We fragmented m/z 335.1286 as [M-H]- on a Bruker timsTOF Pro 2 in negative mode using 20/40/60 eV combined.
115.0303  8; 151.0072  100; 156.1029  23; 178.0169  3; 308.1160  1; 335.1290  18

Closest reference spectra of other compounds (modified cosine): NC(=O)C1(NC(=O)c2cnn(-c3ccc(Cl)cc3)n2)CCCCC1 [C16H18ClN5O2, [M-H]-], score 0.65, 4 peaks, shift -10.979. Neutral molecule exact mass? 336.1353. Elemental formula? C16H21ClN4O2. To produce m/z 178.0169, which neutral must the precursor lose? C8H15NO2. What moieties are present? amide, alcohol, benzene ring, aryl chloride. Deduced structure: CCC(NC(=O)c1cc(Cl)ccc1-n1cncn1)C(O)C(C)C.
